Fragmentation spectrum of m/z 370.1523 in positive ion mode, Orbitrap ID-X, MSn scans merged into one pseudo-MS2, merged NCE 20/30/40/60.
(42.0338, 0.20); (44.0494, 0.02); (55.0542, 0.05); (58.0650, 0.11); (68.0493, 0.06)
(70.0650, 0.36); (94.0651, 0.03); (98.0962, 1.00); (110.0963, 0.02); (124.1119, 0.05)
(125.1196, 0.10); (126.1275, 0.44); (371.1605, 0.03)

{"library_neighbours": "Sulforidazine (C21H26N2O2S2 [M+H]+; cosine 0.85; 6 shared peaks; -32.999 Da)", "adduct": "[M]+", "candidate_formulas": "C12H24ClFN6O4 (-0.8 ppm), C20H28ClFOS (-1.3 ppm), C21H26N2S2 (-2.4 ppm); 41 CHNOPSFCl formulas within 5 ppm", "formula": "C21H26N2S2", "groups": "tertiary amine; aniline nitrogen; thioether; benzene ring; piperidine", "smiles": "CSc1ccc2c(c1)N(CCC1CCCCN1C)c1ccccc1S2"}
